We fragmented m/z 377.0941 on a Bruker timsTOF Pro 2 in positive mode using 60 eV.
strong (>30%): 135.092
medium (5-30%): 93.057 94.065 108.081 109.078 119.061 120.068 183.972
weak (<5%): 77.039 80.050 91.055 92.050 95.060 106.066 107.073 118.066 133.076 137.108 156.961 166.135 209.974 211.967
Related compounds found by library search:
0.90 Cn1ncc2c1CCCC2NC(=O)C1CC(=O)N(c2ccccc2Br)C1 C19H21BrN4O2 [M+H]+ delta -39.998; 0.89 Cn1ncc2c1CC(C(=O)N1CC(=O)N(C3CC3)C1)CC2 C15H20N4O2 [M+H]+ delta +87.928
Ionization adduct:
[M+H]+
Neutral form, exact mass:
376.0858
Formulas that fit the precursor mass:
C18H18Cl2N4O (+2.8 ppm), C12H21FO10S (+7.7 ppm), C18H14F6O2 (-7.9 ppm); 163 CHNOPSFCl formulas within 10 ppm
Molecular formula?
C18H18Cl2N4O
MS2 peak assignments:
135.092 C8H11N2+, 109.078 C6H9N2+, 94.065 C6H8N+
Enter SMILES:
CN(C(=O)c1[nH]c2ccc(Cl)cc2c1Cl)C1CCCc2c1cnn2C
Name:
3,5-dichloro-N-methyl-N-(1-methyl-4,5,6,7-tetrahydro-1H-indazol-4-yl)-1H-indole-2-carboxamide
